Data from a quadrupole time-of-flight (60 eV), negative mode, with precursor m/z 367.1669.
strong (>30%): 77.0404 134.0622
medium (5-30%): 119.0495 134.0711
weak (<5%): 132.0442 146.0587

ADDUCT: [M-H]-
FORMULA: C21H24N2O4
SMILES: CN(CC1OCCN(C)C1c1ccccc1)C(=O)c1cccc(C(=O)O)c1
